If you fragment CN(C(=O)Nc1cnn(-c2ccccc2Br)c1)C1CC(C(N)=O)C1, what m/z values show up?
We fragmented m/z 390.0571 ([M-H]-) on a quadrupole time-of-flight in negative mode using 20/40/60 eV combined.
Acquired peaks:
Peak: 78.9194, Intensity: 7 <Br->
Peak: 127.0874, Intensity: 100 <C6H11N2O->
Peak: 234.9513, Intensity: 5
Peak: 261.9626, Intensity: 2 <C10H5BrN3O->
Peak: 390.0575, Intensity: 55 <C16H17BrN5O2->
Ion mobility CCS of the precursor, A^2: 188.1
